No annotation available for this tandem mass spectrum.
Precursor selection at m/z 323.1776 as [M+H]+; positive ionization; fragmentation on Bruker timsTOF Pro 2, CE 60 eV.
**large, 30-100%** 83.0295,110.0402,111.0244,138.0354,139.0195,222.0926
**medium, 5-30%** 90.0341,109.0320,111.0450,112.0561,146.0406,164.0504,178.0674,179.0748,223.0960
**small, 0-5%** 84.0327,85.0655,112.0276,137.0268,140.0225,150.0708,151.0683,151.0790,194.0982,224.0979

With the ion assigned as [M+H]+, the free molecule has mass 323.1776 - 1.0073 = 322.1703.
Candidates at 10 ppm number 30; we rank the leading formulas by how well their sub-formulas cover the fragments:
C17H23FN2O3 +3.3 ppm, 72%
C10H23FN8OS +1.1 ppm, 69%
C10H20F2N8O2 +8.1 ppm, 67%
C11H24FN6O2P +6.5 ppm, 66%
Parsimony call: C17H23FN2O3 (+3.3 ppm, RDBE 7) beats C10H23FN8OS, which covers the fragments equally but needs more heteroatom kinds.
Here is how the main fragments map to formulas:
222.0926 C12H13FNO2+, loss of C5H11NO
179.0748 C10H10FNO+, loss of C7H14NO2
164.0504 C9H7FNO+, loss of C8H17NO2
138.0354 C7H5FNO+, loss of C10H19NO2
112.0561 C6H7FN+, loss of C11H17NO3
110.0402 C6H5FN+, loss of C11H19NO3
90.0341 C6H4N+, loss of C11H20FNO3
These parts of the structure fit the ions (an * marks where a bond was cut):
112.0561 *Nc1ccc(F)c(*)c1
110.0402 *Nc1ccc(F)c(*)c1
The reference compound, CC(C)(C)C(=O)Nc1ccc(F)c(C(=O)NC2CCCOC2)c1, has the formula C17H23FN2O3.
